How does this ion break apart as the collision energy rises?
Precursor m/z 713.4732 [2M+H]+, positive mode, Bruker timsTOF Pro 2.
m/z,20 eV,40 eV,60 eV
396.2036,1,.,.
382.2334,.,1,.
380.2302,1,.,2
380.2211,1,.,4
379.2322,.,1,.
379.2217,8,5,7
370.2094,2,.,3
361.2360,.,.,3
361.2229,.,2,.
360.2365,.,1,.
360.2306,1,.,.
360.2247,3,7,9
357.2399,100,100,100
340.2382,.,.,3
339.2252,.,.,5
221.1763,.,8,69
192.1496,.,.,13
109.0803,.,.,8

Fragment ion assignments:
357.2399 C19H29N6O+
State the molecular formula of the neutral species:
C19H28N6O
Proposed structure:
Cc1c(CC(=O)N2CC(c3nc(C(C)C)n[nH]3)C(C3CC3)C2)cnn1C
